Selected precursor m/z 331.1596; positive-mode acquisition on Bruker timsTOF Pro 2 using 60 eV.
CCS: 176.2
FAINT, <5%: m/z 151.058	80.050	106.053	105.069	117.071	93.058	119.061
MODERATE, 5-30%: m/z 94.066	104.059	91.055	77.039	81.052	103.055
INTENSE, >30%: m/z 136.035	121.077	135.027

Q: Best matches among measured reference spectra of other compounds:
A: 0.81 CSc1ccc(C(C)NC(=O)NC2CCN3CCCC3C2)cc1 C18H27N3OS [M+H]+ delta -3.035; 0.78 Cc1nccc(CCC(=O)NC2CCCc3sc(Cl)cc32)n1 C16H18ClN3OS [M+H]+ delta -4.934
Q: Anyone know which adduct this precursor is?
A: [M+H]+
Q: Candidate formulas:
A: C18H28Cl2O (+1.8 ppm), C14H20F6N2 (-2.3 ppm), C17H22N4OS (+2.7 ppm); 46 CHNOPSFCl formulas within 10 ppm
Q: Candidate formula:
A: C17H22N4OS
Q: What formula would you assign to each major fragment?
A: 151.058 C9H11S+; 136.035 C8H8S+; 135.027 C8H7S+; 121.077 C7H9N2+; 103.055 C8H7+; 94.066 C6H8N+; 91.055 C7H7+; 77.039 C6H5+
Q: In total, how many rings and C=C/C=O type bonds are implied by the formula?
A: 9
Q: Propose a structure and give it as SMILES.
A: CSc1ccccc1C(C)NC(=O)NC1CCCc2cn[nH]c21
